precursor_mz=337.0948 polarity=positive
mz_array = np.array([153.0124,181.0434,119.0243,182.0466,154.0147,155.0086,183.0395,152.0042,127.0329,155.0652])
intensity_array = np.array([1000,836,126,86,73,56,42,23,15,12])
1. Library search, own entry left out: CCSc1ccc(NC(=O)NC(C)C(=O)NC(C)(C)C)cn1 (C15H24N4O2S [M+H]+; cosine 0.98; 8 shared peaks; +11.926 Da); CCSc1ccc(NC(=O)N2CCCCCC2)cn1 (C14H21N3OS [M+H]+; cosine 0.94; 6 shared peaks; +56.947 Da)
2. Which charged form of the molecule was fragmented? [M+H]+
3. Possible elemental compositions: C12H15F3N4O2S (+2.2 ppm), C9H14ClFN8O3 (+4.1 ppm), C19H19Cl2F (+8.2 ppm); 99 CHNOPSFCl formulas within 10 ppm
4. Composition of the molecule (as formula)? C12H15F3N4O2S
5. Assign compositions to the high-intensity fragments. 181.0434 C8H9N2OS+, 119.0243 C6H3N2O+
6. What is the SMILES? CCSc1ccc(NC(=O)NCC(=O)NCC(F)(F)F)cn1
7. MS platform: Bruker timsTOF Pro 2
8. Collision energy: 40 eV
9. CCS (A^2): 180.4
